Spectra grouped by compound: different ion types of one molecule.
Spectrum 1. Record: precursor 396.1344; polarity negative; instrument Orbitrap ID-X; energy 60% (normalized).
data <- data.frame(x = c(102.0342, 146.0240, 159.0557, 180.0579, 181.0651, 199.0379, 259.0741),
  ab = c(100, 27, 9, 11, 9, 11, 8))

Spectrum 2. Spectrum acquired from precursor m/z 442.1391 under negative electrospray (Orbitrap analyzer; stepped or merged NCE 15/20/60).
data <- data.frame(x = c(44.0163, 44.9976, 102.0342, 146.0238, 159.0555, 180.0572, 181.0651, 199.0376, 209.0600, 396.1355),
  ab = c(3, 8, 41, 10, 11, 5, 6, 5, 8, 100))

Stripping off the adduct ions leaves 397.1417 from 396.1344 as [M-H]-, 397.1409 from 442.1391 as [M+HCOO]-.
Question: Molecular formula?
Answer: C24H19N3O3
Question: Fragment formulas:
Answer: from the [M+HCOO]- precursor, 209.0600 C14H9O2-, 181.0651 C13H9O-, 159.0555 C9H7N2O-, 146.0238 C8H4NO2-, 102.0342 C7H4N-
Question: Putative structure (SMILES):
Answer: Cn1nc(CNC(=O)c2ccccc2C(=O)c2ccccc2)c2ccccc2c1=O
